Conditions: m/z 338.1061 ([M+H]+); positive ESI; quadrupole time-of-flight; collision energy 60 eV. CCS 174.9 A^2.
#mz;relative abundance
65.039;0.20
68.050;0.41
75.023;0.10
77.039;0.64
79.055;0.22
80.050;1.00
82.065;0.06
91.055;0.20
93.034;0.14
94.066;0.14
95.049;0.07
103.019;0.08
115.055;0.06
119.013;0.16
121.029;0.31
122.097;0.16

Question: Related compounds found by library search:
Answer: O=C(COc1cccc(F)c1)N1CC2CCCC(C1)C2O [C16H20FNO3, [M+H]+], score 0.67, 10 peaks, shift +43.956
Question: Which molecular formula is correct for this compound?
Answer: C16H19NO5S
Question: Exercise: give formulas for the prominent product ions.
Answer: 80.050 C5H6N+; 77.039 C6H5+; 68.050 C4H6N+
Question: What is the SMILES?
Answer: OC(=O)c1ccc(OC)c(S(=O)(=O)N2CC3CC=CCC3C2)c1
